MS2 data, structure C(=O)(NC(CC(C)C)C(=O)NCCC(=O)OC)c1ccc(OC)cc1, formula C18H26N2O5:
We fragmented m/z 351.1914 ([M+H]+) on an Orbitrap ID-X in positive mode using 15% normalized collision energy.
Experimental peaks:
248.128 100
220.133 41
135.044 20
104.070 12
